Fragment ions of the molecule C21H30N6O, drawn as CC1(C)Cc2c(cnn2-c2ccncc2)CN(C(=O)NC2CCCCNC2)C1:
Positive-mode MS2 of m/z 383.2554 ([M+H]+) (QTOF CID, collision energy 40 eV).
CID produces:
98.096:75[C6H12N+] 141.103:100[C7H13N2O+] 145.077:4[C9H9N2+] 157.064:4 172.088:87[C10H10N3+] 226.134:6[C14H16N3+] 243.161:68[C14H19N4+]
